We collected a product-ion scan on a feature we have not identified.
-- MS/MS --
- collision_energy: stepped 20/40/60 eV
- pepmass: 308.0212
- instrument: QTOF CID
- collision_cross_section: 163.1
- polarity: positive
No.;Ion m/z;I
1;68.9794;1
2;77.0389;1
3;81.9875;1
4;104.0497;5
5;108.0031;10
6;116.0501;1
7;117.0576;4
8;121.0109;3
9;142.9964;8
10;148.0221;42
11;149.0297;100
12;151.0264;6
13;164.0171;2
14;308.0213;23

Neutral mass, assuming [M+H]+: 308.0212 - 1.0073 = 307.0139 Da.
Mass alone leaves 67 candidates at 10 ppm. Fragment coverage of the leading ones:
C14H10FNO2S2 +0.7 ppm, 100%
C8H10ClN5O4S -0.9 ppm, 100%
C13H9NO6S -3.7 ppm, 100%
Candidates C14H10FNO2S2 and C13H9NO6S explain the spectrum equally; C14H10FNO2S2 is correct (+0.7 ppm, RDBE 10).
Fragment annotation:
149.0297 C8H7NS+, loss of C6H4FO2S
148.0221 C8H6NS+, loss of C6H5FO2S
142.9964 C6H4FOS+, loss of C8H7NOS
108.0031 C6H4S+, loss of C8H7FNO2S
Explained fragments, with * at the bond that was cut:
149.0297 *Cc1nc2ccccc2s1
148.0221 *Cc1nc2ccccc2s1
Correct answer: O=S(=O)(Cc1nc2ccccc2s1)c1ccc(F)cc1 with formula C14H10FNO2S2
